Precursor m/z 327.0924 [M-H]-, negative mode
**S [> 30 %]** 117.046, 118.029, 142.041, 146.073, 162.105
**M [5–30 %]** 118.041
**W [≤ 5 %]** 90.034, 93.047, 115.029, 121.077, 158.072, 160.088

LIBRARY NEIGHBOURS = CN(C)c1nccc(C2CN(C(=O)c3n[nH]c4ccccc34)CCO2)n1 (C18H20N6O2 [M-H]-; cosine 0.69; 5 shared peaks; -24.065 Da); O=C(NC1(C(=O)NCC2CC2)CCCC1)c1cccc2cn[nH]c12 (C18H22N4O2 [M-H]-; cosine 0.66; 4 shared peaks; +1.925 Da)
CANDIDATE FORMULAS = C16H16N4O2S (+0.9 ppm), C13H23ClFO4P (-3.0 ppm), C17H17N2O3P (+6.1 ppm), C12H19ClF6O (-9.7 ppm); 69 CHNOPSFCl formulas within 10 ppm
FORMULA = C16H16N4O2S
SMILES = C1CCCc2c(C)nc(NS(=O)(=O)c3ccc(C#N)cc3)nc21
NAME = 4-cyano-N-(4-methyl-5,6,7,8-tetrahydroquinazolin-2-yl)benzene-1-sulfonamide
INSTRUMENT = Bruker timsTOF Pro 2
COLLISION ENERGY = 60 eV
CCS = 178.9
